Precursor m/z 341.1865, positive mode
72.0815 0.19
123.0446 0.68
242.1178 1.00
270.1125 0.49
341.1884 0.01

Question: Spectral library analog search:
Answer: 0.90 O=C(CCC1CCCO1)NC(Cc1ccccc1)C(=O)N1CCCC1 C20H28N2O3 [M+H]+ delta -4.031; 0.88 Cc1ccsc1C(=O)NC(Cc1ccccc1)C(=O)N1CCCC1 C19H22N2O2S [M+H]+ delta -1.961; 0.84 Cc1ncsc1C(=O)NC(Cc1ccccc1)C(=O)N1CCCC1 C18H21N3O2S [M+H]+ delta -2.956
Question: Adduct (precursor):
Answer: [M+H]+
Question: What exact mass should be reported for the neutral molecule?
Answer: 340.1787
Question: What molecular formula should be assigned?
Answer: C20H24N2O3
Question: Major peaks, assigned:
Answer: 270.1125 C16H16NO3+; 242.1178 C15H16NO2+; 123.0446 C7H7O2+
Question: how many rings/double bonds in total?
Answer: 10
Question: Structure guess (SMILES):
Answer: Cc1cc(C(=O)NC(Cc2ccccc2)C(=O)N2CCCC2)c(C)o1
Question: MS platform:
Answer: Bruker timsTOF Pro 2
Question: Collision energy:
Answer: 20 eV
Question: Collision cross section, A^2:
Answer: 261.0
